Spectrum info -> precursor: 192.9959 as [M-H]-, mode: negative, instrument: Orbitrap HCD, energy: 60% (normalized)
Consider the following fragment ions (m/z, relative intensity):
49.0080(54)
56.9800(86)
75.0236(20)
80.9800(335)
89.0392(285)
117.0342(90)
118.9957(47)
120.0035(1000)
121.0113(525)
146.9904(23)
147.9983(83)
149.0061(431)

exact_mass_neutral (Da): 194.0038. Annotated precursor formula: C9H5O3S-. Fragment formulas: 149.0061 C8H5OS-; 147.9983 C8H4OS-; 121.0113 C7H5S-; 120.0035 C7H4S-; 118.9957 C7H3S-. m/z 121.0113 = C7H5S-. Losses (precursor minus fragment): CO2 (carbon dioxide) to 149.0061. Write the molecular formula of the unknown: C9H6O3S. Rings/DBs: 7. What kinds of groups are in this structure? carboxylic acid; phenol; benzene ring; thiophene. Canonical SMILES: O=C(O)c1cc(O)c2ccsc2c1.
